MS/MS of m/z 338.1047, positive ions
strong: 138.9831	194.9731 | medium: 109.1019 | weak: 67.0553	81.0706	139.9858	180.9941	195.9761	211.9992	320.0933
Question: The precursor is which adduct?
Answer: [M+H]+
Question: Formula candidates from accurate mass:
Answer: C19H16ClN3O (-2.3 ppm), C14H18F3NO3S (+4.4 ppm), C20H19NS2 (+4.5 ppm), C10H17FN5O5P (+6.8 ppm), C13H18ClF2N3O3 (-9.1 ppm); 70 CHNOPSFCl formulas within 10 ppm
Question: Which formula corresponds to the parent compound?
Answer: C14H18F3NO3S
Question: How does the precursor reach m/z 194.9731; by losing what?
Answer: C8H17NO
Question: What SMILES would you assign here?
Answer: CC1(C)CC(O)CCN(C(=O)c2ccc(SC(F)(F)F)o2)C1
Question: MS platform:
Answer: Bruker timsTOF Pro 2
Question: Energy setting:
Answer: 40 eV
